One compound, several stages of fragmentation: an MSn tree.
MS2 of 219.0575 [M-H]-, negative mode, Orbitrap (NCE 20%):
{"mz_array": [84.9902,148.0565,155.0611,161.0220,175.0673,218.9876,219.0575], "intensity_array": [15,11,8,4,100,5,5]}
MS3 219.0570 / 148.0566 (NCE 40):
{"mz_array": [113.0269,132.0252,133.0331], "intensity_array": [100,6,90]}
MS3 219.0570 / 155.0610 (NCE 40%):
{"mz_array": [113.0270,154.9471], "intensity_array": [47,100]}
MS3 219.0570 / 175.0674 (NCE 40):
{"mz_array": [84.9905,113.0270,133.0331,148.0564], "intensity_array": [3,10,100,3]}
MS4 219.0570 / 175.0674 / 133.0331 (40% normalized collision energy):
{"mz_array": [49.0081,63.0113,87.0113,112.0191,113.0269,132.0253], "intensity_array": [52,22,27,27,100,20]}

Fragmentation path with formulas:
C11H8FN2O2-, minus CHFO2 gives C10H7N2-
C11H8FN2O2-, minus CO2 gives C10H8FN2-, minus C2H4N gives C8H4FN-
Question: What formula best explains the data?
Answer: C11H9FN2O2
Question: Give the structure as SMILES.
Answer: Cn1cc(-c2ccc(F)c(C(=O)O)c2)cn1
